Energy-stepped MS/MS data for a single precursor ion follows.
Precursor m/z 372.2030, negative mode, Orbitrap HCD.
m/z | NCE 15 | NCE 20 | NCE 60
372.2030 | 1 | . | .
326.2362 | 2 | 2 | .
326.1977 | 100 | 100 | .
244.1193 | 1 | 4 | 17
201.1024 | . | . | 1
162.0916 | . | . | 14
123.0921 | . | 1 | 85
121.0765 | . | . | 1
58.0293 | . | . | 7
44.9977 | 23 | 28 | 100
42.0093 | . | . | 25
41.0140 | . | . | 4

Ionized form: [M+HCOO]-. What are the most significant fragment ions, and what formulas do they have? 326.1977 C18H24N5O-, 244.1193 C12H14N5O-, 162.0916 C10H12NO-. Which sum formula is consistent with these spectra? C18H25N5O. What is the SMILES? C1CCCC(n2nnnc2CNC(=O)CCCc2ccccc2)C1.
